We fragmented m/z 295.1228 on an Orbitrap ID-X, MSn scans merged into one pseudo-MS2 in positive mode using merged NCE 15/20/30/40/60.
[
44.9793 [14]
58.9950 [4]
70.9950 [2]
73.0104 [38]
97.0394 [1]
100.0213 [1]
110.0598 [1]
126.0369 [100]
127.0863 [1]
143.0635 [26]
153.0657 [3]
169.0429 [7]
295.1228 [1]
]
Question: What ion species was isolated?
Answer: [M+H]+
Question: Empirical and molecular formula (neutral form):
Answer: C13H18N4O2S
Question: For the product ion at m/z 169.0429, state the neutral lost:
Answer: C6H10N2O
Question: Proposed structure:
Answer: CCc1onc(C)c1NC(=O)NC(C)c1ncc(C)s1
Question: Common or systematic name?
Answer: 3-(5-ethyl-3-methyl-1,2-oxazol-4-yl)-1-[1-(5-methyl-1,3-thiazol-2-yl)ethyl]urea
